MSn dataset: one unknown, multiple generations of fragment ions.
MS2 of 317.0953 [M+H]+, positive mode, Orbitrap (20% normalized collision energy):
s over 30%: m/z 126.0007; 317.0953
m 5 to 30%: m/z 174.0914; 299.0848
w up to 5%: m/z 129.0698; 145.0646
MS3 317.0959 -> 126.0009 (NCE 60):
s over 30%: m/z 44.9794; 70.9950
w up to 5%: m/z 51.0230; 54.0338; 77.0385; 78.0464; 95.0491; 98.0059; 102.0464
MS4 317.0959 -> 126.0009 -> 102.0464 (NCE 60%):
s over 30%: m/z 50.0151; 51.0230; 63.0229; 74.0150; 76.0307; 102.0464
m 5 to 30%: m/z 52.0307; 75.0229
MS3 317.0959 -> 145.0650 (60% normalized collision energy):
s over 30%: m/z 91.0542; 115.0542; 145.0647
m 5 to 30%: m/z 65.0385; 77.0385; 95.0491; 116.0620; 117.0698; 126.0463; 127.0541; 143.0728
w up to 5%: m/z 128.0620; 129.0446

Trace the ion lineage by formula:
C16H17N2O3S+ -(C11H13NO2)-> C5H4NOS+
C16H17N2O3S+ -(C6H8N2O2S)-> C10H9O+
Question: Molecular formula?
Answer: C16H16N2O3S
Question: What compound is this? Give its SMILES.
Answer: Cc1ncsc1C(=O)N1CC(C(=O)O)C(c2ccccc2)C1
